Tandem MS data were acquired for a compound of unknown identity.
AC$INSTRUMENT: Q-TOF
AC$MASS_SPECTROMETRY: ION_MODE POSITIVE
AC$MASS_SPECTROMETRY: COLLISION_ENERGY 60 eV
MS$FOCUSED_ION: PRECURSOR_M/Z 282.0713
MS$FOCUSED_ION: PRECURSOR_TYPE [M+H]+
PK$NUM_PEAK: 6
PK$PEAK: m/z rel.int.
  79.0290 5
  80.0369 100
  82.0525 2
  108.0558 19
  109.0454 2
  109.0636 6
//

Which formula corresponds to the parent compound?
C12H12FN3O2S
Tentative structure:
Cc1cc(F)ccc1S(=O)(=O)N(C)c1cnccn1
